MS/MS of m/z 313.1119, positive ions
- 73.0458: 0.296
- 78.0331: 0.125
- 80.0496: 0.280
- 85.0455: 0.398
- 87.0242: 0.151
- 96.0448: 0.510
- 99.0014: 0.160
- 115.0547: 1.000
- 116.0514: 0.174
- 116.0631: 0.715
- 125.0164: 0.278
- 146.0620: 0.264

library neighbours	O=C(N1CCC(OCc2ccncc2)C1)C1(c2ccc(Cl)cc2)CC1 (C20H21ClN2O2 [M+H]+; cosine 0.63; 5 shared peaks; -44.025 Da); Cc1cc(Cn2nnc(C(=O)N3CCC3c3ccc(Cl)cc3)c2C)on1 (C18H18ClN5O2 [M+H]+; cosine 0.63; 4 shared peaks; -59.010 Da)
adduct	[M+H]+
candidate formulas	C8H17F5N4OS (+1.0 ppm), C15H18ClFN2O2 (+1.7 ppm), C10H18F2N4O3S (-6.9 ppm), C18H14F2N2O (-9.0 ppm); 48 CHNOPSFCl formulas within 10 ppm
formula	C15H18ClFN2O2
smiles	O=C(NC1CC1c1ccc(Cl)cc1)N1CCC(F)(CO)C1
name	N-[(1R,2S)-2-(4-chlorophenyl)cyclopropyl]-3-fluoro-3-(hydroxymethyl)pyrrolidine-1-carboxamide
instrument	Bruker timsTOF Pro 2
collision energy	60 eV
ccs	178.9
